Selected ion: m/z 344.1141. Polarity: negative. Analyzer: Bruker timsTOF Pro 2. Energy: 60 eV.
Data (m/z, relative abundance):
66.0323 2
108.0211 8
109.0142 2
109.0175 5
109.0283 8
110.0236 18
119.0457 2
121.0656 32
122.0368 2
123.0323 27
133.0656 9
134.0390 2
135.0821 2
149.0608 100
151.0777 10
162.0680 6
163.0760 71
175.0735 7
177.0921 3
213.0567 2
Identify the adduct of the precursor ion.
[M-H]-
Top-ranked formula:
C18H19NO6
Common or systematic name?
5-{[2-(2,3-dihydro-1,4-benzodioxin-6-yl)-2-methylpropyl]carbamoyl}furan-2-carboxylic acid
Report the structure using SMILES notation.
CC(C)(CNC(=O)c1ccc(C(=O)O)o1)c1ccc2c(c1)OCCO2
